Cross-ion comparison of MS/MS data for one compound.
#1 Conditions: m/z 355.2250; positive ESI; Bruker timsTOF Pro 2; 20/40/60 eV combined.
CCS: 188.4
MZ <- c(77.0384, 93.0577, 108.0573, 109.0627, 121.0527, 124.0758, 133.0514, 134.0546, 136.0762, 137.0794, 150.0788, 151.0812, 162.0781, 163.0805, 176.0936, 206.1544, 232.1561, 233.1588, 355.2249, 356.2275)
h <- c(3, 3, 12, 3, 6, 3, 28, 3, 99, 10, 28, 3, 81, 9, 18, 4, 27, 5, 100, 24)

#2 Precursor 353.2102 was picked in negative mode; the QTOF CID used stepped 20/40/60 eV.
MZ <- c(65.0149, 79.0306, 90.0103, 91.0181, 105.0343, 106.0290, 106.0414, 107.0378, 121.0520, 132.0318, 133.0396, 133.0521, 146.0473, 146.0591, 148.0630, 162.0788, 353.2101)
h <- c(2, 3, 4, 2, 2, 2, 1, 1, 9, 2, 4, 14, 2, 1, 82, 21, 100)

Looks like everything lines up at 354.2177 from 355.2250 as [M+H]+; 354.2175 from 353.2102 as [M-H]- neutral.
Write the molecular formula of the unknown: C19H26N6O
Note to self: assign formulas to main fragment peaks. from the [M-H]- precursor, 162.0788 C7H8N5-, 148.0630 C6H6N5-, 133.0521 C6H5N4-, 121.0520 C5H5N4-
Deduced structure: COc1cccc(NC(CNc2ncnc3c2cnn3C)C(C)(C)C)c1
